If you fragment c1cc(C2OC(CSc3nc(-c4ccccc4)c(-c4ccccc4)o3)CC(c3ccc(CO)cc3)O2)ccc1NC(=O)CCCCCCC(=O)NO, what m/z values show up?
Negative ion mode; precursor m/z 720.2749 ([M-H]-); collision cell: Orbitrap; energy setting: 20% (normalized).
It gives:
* 291.1340 ... 100
* 252.0480 ... 16
* 720.2755 ... 14
* 236.0708 ... 11
* 120.0453 ... 2
* 273.1232 ... 2
* 170.0818 ... 2
